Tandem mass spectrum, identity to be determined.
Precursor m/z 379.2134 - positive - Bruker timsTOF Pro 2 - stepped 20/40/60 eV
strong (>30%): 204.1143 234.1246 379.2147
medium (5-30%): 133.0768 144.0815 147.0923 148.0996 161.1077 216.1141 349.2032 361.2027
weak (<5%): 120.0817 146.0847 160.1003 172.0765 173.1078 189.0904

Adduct [M+H]+ -> M = 379.2134 - 1.0073 = 378.2061 Da
Of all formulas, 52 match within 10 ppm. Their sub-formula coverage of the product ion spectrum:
C22H26N4O2 +1.4 ppm, 100%
C19H27FN4O3 -1.6 ppm, 100%
C20H31N2O3P -2.9 ppm, 100%
C21H31ClN2O2 -3.4 ppm, 100%
Parsimony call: C22H26N4O2 (+1.4 ppm, RDBE 12) beats C19H27FN4O3, which covers the fragments equally but needs more heteroatom kinds.
Proposed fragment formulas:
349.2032 C21H25N4O+, loss of formaldehyde (CH2O)
234.1246 C12H16N3O2+, loss of C10H11N
216.1141 C12H14N3O+, loss of C10H13NO
204.1143 C11H14N3O+, loss of C11H13NO
148.0996 C9H12N2+, loss of C13H15N2O2
147.0923 C9H11N2+, loss of C13H16N2O2
133.0768 C8H9N2+, loss of C14H18N2O2
Explained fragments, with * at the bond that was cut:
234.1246 *C(=O)N1CCc2c(ncn2C)C12CCOCC2
204.1143 *N1CCc2c(ncn2C)C12CCOCC2
ID: Cn1cnc2c1CCN(C(=O)Cc1cc3ccccc3n1C)C21CCOCC1  FORMULA: C22H26N4O2
